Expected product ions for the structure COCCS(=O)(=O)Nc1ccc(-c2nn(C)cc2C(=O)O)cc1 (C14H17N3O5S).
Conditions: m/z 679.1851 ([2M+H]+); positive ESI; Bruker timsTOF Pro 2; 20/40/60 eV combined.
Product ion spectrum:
dominant [> 30 %]: 340.096
intermediate [5–30 %]: 204.100 / 145.077
Ion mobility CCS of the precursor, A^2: 239.9
